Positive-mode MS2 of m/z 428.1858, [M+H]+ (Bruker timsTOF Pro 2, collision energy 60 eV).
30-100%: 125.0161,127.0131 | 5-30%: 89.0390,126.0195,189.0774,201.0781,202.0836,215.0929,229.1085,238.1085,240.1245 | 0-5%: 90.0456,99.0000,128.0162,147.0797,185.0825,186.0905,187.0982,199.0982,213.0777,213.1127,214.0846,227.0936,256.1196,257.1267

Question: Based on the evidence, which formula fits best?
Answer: C22H26ClN5O2
Question: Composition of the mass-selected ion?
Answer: C22H27ClN5O2+
Question: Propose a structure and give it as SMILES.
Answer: CCOC(=O)c1cnc2c(c(C)nn2C)c1N1CCN(Cc2ccc(Cl)cc2)CC1
Question: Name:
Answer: ethyl 4-{4-[(4-chlorophenyl)methyl]piperazin-1-yl}-1,3-dimethyl-1H-pyrazolo[3,4-b]pyridine-5-carboxylate
